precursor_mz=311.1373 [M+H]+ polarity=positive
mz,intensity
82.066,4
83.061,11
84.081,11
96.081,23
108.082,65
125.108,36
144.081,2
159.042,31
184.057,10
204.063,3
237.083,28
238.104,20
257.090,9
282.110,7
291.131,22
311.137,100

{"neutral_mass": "310.1293", "formula": "C16H17F3N2O", "fragments": "291.131 C16H17F2N2O+; 238.104 C13H14F2NO+; 237.083 C12H11F2N2O+; 159.042 C8H6F3+; 125.108 C7H13N2+; 96.081 C6H10N+; 84.081 C5H10N+; 83.061 C4H7N2+", "neutral_losses": "FH (hydrogen fluoride) to 291.131", "rdbe": "8", "name": "N-(2-cyanoethyl)-N-(cyclopropylmethyl)-2-[3-(trifluoromethyl)phenyl]acetamide", "smiles": "N#CCCN(CC1CC1)C(=O)Cc1cccc(C(F)(F)F)c1", "instrument": "Bruker timsTOF Pro 2", "collision_energy": "20 eV", "ccs": "171.4"}
